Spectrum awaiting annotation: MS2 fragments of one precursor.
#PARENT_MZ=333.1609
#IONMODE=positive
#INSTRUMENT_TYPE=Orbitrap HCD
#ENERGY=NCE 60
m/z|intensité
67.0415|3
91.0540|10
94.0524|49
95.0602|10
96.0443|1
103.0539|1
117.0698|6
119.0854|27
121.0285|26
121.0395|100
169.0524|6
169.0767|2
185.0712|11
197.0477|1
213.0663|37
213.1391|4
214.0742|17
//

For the [M+H]+ case the neutral comes to 333.1609 - 1.0073 = 332.1536 Da.
Within 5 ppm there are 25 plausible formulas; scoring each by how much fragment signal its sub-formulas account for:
C18H21FN2O3 0.0 ppm, 100%
C13H22ClFN6O +2.6 ppm, 96%
C12H22FN6O2P +3.1 ppm, 100%
C21H20N2O2 +3.4 ppm, 100%
C11H18F2N8O2 +4.7 ppm, 96%
Fragment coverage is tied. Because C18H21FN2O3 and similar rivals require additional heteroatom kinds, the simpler C21H20N2O2 is chosen (+3.4 ppm; RDBE 13).
Sub-formulas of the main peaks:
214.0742 C12H10N2O2+, loss of C9H11
213.0663 C12H9N2O2+, loss of C9H12
185.0712 C11H9N2O+, loss of C10H12O
121.0395 C6H5N2O+, loss of C15H16O
121.0285 C7H5O2+, loss of C14H16N2
119.0854 C9H11+, loss of C12H10N2O2
95.0602 C5H7N2+, loss of C16H14O2
94.0524 C5H6N2+, loss of C16H15O2
91.0540 C7H7+, loss of C14H14N2O2; benzyl/tropylium
Top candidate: Ly93, C21H20N2O2, SMILES CCc1ccccc1COc1ccccc1C(=O)Nc1cccnc1
